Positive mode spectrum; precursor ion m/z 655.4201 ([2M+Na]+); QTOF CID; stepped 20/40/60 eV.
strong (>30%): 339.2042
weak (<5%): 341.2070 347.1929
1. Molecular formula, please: C19H28N2O2
2. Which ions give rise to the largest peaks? 339.2042 C19H28N2NaO2+
